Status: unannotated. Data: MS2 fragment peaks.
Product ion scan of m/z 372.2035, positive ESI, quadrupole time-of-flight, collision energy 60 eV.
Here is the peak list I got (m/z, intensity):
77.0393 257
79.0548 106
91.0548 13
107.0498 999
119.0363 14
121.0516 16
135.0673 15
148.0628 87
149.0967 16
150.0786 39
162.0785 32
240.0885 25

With [M+H]+ as the ion type, we get M = 372.2035 - 1.0073 = 371.1962.
Within 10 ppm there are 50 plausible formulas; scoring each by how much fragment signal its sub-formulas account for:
C10H27FN9O3P +1.0 ppm, 99%
C19H25N5O3 +1.3 ppm, 100%
C16H26FN5O4 -1.8 ppm, 98%
C17H30N3O4P -3.2 ppm, 100%
C18H30ClN3O3 -3.6 ppm, 100%
Fragment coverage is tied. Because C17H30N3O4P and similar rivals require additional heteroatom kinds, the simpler C19H25N5O3 is chosen (+1.3 ppm; RDBE 10).
Can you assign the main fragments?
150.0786 C6H8N5+, loss of C13H18O3
148.0628 C6H6N5+, loss of C13H20O3
107.0498 C7H7O+, loss of C12H19N5O2
79.0548 C6H7+, loss of C13H19N5O3
77.0393 C6H5+, loss of C13H21N5O3; phenyl
What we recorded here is 2-{6-[methyl({[3-(propan-2-yloxy)phenyl]methyl})amino]-9H-purin-9-yl}propane-1,3-diol, with formula C19H25N5O3 and SMILES CC(C)Oc1cccc(CN(C)c2ncnc3c2ncn3C(CO)CO)c1.
